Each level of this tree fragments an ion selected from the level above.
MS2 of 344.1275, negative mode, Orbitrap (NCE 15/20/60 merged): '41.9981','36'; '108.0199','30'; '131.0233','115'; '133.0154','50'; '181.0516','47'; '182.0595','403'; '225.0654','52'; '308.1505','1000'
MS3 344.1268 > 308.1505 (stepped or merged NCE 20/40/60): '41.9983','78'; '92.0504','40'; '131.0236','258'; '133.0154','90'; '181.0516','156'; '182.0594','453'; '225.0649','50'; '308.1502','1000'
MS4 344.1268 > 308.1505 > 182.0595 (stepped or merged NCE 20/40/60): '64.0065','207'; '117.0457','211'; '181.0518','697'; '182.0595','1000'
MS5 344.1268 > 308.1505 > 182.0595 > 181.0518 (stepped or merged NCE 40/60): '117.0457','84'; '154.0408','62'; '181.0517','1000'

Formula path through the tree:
C17H19ClN5O- -(ClH)-> C17H18N5O- -(C7H12NO)-> C10H6N4- -(H)-> C10H5N4-
{"adduct": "[M+Cl]-", "formula": "C17H19N5O", "smiles": "c1ccc(Oc2nc(NC3CCCCC3)c3[nH]cnc3n2)cc1"}
